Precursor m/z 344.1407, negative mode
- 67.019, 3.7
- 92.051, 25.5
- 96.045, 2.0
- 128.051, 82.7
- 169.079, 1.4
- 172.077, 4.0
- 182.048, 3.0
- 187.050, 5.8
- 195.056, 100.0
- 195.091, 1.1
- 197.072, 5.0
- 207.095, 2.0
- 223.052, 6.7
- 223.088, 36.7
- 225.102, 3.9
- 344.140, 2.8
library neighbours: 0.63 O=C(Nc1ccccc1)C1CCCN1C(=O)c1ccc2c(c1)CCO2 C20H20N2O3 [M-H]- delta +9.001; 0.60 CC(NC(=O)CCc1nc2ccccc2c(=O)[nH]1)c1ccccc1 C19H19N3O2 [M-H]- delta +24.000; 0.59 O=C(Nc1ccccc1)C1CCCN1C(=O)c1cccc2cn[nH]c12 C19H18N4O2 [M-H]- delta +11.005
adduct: [M-H]-
neutral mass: 345.1477
candidate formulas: C21H19N3O2 (+0.7 ppm), C13H20F5N3O2 (+1.2 ppm), C14H24FN5S2 (+6.5 ppm); 59 CHNOPSFCl formulas within 10 ppm
formula: C21H19N3O2
fragments: 223.088 C14H11N2O-; 223.052 C13H7N2O2-; 197.072 C12H9N2O-; 195.056 C12H7N2O-; 187.050 C10H7N2O2-; 172.077 C11H10NO-; 128.051 C9H6N-; 92.051 C6H6N-
groups: amide; benzene ring; pyridine; pyrrolidine
smiles: O=C(Nc1ccccc1)C1CCCN1C(=O)c1cccc2ncccc12
instrument: Bruker timsTOF Pro 2
collision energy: 40 eV
ccs: 182.0
